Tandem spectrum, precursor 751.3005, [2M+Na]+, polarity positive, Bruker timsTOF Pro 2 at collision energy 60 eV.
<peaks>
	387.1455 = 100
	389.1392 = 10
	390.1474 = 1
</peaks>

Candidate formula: C19H25ClN2O3.
